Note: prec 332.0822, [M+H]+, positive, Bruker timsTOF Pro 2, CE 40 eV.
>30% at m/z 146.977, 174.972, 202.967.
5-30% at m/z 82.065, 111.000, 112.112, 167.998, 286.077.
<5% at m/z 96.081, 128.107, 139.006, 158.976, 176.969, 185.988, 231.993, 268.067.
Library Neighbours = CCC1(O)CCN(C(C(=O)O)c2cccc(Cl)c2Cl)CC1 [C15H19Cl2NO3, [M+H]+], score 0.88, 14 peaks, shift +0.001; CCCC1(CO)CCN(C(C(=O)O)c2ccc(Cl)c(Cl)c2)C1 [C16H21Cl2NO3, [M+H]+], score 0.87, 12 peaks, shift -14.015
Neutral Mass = 331.0742
Candidate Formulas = C9H16F2N3O6P (+1.3 ppm), C15H19Cl2NO3 (+2.2 ppm), C10H16ClF6NO2 (-7.4 ppm); 76 CHNOPSFCl formulas within 10 ppm
Formula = C15H19Cl2NO3
Neutral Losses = CH2O2 (formic acid (or H2O + CO)) to 286.077
Smiles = c1(Cl)ccc(C(C(=O)O)N2CCC(O)(CC)CC2)cc1Cl
Name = 2-(3,4-dichlorophenyl)-2-(4-ethyl-4-hydroxypiperidin-1-yl)acetic acid
